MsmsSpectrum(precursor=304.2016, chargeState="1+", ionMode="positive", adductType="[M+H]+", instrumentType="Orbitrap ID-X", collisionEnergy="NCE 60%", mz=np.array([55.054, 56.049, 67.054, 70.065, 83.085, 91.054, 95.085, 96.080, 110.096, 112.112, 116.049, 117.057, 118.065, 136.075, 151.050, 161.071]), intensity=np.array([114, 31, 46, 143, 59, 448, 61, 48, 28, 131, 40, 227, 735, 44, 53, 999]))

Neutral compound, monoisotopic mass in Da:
303.1947
What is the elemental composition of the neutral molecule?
C17H25N3O2
Functional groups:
methoxy, urea, pyridine, piperidine
Please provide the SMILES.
COC1CCN(C(=O)Nc2cccc(C3CC3)n2)CC1(C)C
